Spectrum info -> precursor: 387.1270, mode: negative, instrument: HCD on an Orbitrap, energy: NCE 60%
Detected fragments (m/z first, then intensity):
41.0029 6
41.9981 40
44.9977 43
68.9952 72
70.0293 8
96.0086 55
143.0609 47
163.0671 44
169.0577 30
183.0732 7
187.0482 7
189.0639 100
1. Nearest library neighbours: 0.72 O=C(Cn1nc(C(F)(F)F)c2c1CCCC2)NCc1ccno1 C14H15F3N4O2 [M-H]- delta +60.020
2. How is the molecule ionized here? [M+HCOO]-
3. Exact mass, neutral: 342.1304
4. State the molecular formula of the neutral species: C15H17F3N4O2
5. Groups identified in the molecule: amide, pyrazole, trifluoromethyl
6. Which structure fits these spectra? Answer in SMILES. c12c(c(C(F)(F)F)nn1CC(=O)NCc1cc(C)no1)CCCC2
